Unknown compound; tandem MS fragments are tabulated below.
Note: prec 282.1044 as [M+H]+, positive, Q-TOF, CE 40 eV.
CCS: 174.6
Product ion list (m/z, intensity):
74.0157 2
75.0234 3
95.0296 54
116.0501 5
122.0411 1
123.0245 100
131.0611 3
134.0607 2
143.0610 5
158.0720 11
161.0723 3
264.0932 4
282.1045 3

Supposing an [M+H]+ ion, M works out to 282.1044 - 1.0073 = 281.0971 Da.
The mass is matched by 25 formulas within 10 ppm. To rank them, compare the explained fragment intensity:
C13H13F2N3O2 -1.6 ppm, 100%
C16H12FN3O +2.4 ppm, 100%
C14H17FNO2P -3.5 ppm, 100%
C15H17ClFNO -4.1 ppm, 100%
C13H16FN3OS -9.6 ppm, 98%
Equal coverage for C16H12FN3O and C13H13F2N3O2 in the MS/MS; the formula we report is C16H12FN3O (+2.4 ppm, RDBE 12).
Explaining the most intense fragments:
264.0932 C16H11FN3+, loss of water (H2O)
123.0245 C7H4FO+, loss of C9H9N3
95.0296 C6H4F+, loss of C10H9N3O
75.0234 C6H3+, loss of C10H10FN3O
What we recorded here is 3-fluoro-N-[4-(1H-pyrazol-3-yl)phenyl]benzamide, with formula C16H12FN3O and SMILES c1ccc(F)cc1C(=O)Nc1ccc(-c2cc[nH]n2)cc1.
